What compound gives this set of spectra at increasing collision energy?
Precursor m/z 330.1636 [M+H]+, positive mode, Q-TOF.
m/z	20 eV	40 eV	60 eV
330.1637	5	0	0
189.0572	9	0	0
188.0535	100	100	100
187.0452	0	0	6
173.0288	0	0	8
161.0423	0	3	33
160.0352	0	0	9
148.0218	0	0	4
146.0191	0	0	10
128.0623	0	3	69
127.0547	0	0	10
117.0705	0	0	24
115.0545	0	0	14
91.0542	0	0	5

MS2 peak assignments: 188.0535 C11H10NS+; 117.0705 C9H9+; 115.0545 C9H7+
Formula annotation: C18H23N3OS
Report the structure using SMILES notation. Cc1ncsc1-c1ccc(CN2CCNC(=O)C2C(C)C)cc1
